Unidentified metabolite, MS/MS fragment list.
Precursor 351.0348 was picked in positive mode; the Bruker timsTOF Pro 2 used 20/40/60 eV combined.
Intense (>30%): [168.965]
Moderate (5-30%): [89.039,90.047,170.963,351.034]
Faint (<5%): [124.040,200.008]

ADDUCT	[M+H]+
FORMULA	C15H15BrN2O3
NAME	N-[(2-bromophenyl)methyl]-2-{2,4-dioxo-3-azabicyclo[3.1.0]hexan-3-yl}-N-methylacetamide
SMILES	CN(Cc1ccccc1Br)C(=O)CN1C(=O)C2CC2C1=O
